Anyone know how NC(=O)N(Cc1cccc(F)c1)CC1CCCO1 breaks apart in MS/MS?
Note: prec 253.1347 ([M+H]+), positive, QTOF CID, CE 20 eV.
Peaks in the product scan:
210.1294:999 109.0455:658 253.1355:173 236.1088:157 85.0656:51 126.0719:39 169.0780:30 192.1189:23 100.0763:22 138.0720:22 208.1133:21
